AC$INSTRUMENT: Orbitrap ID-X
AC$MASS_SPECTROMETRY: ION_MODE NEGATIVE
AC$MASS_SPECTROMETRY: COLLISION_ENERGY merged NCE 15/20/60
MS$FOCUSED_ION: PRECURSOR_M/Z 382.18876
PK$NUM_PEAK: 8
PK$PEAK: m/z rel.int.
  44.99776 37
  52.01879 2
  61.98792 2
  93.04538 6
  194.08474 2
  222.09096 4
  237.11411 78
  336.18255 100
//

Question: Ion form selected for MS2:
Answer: [M+HCOO]-
Question: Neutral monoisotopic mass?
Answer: 337.1903
Question: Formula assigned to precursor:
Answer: C20H24N5O3-
Question: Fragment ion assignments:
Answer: 336.18255 C19H22N5O-; 237.11411 C14H13N4-; 222.09096 C13H10N4-
Question: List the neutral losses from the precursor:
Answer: CH2O2 (formic acid from the adduct) to 336.18255
Question: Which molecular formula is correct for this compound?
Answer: C19H23N5O
Question: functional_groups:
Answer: amide, benzene ring, pyrimidine
Question: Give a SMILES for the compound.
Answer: CCCCNC(=O)Cc1c(C)nc2nc(-c3ccccc3)nn2c1C
Question: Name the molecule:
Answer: N-BUTYL-2-{5,7-DIMETHYL-2-PHENYL-[1,2,4]TRIAZOLO[1,5-A]PYRIMIDIN-6-YL}ACETAMIDE
